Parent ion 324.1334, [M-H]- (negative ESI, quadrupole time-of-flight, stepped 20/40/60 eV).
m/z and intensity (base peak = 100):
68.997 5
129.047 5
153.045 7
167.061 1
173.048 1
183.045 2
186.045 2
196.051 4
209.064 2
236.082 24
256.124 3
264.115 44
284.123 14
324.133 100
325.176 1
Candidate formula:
C16H18F3N3O
Connectivity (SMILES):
c12ncccc1c(CC(=O)N(CC1CCC1)CC(F)(F)F)c[nH]2
